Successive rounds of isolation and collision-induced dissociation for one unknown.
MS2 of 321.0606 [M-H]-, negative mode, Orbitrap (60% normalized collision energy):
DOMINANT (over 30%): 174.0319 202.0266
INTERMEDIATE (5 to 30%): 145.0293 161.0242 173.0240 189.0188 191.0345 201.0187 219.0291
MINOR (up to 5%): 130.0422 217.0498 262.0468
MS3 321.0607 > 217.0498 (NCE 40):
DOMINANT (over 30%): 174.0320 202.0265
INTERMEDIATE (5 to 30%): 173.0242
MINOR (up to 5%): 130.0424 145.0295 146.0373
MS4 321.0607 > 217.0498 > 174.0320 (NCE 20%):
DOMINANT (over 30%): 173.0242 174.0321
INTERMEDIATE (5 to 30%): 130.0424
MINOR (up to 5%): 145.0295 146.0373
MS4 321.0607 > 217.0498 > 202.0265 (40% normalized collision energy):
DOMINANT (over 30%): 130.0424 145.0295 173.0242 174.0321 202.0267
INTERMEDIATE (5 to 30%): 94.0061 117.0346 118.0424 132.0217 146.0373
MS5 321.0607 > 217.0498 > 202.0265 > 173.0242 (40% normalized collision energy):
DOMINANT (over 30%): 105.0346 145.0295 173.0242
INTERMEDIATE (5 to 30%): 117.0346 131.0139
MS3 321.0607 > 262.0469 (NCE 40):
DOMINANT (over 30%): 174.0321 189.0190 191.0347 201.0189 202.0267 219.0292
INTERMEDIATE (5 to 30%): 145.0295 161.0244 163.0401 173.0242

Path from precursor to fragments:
C15H13O8- -(C3H4O4)-> C12H9O4- -(C2H3O)-> C10H6O3-
C15H13O8- -(C3H4O4)-> C12H9O4- -(CH3)-> C11H6O4- -(CHO)-> C10H5O3-
C15H13O8- -(C2H3O2)-> C13H10O6-
FORMULA: C15H14O8
SMILES: C(=O)(OC)c1c(O)c(O)cc2oc3c(c(=O)c12)COC(C)(O)C3
